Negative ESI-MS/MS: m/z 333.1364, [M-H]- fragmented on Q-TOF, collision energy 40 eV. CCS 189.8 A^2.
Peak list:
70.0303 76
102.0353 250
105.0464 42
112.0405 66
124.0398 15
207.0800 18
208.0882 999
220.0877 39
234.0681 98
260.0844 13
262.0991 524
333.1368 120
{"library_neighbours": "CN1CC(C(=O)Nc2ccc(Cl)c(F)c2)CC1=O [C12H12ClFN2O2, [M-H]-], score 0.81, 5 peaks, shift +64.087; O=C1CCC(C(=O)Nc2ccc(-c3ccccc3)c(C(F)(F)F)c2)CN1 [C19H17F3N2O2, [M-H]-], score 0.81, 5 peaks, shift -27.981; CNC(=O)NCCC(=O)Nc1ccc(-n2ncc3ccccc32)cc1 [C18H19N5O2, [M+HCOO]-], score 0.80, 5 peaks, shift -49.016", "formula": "C19H18N4O2", "precursor_ion": "C19H17N4O2-", "fragments": "262.0991 C16H12N3O-, 208.0882 C13H10N3-, 102.0353 C7H4N-", "smiles": "O=C1CCC(C(=O)Nc2ccc(-n3ncc4ccccc43)cc2)CN1"}
